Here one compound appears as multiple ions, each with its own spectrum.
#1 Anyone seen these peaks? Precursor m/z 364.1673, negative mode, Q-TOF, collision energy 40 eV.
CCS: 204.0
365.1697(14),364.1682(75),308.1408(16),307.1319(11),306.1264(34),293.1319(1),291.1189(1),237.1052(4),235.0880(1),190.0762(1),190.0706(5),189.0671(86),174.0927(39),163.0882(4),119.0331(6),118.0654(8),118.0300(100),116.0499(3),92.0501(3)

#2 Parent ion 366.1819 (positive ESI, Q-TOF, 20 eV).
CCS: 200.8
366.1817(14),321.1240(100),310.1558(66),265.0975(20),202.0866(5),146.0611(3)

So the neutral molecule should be 365.1746 from 364.1673 as [M-H]-, 365.1746 from 366.1819 as [M+H]+.
FORMULA	C21H23N3O3
FRAGMENTS	from the [M+H]+ precursor, 321.1240 C19H17N2O3+; 310.1558 C18H20N3O2+; 265.0975 C16H13N2O2+; 202.0866 C12H12NO2+
SMILES	CCNC(=O)c1cccc(NC(=O)c2ccc3c(c2)CCN3C(=O)CC)c1
